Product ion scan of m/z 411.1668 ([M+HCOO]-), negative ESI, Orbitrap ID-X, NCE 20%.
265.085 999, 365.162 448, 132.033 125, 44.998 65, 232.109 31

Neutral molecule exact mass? 366.1692. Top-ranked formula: C20H22N4O3. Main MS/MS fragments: 365.162 C20H21N4O3-, 232.109 C12H14N3O2-, 132.033 C7H4N2O-. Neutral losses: CH2O2 (formic acid from the adduct) to 365.162. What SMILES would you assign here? O=C(NCc1ccccc1)Nc1ccc2onc(CN3CCOCC3)c2c1.
